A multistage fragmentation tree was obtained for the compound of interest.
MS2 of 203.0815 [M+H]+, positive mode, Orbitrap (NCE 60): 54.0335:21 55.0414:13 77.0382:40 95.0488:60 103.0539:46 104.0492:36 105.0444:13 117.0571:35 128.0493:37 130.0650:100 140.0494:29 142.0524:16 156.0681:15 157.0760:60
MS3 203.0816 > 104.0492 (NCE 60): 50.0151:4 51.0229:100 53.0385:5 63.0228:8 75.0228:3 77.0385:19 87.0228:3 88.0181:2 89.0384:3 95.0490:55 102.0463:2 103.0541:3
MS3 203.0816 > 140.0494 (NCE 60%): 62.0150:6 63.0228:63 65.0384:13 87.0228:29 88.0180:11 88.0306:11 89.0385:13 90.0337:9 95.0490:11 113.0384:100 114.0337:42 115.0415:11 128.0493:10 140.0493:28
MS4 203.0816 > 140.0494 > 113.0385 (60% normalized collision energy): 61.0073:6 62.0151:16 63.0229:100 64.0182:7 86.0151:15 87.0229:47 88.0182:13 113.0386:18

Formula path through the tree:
C11H11N2O2+ -(CH5NO2)-> C10H6N+ -(CHN)-> C9H5+
Formula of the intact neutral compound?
C11H10N2O2
Structure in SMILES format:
O=C(O)Cc1cnn(-c2ccccc2)c1
